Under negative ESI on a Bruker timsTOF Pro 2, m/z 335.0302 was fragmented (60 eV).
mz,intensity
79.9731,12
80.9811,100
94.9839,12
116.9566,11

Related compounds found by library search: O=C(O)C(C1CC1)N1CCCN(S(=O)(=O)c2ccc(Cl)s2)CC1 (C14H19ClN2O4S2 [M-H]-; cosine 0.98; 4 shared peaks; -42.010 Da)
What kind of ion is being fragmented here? [M-H]-
Possible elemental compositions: C12H17ClN2O3S2 (+1.7 ppm), C12H11F3N2O4S (-5.0 ppm), C8H17ClN2O8S (-5.8 ppm); 125 CHNOPSFCl formulas within 10 ppm
Formula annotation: C12H17ClN2O3S2
Looking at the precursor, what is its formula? C12H16ClN2O3S2-
Give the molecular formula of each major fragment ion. 116.9566 C4H2ClS-, 80.9811 C4HS-, 79.9731 C4S-
Proper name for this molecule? N-[(1-acetylpiperidin-4-yl)methyl]-5-chlorothiophene-2-sulfonamide
Resolved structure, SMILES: CC(=O)N1CCC(CNS(=O)(=O)c2ccc(Cl)s2)CC1
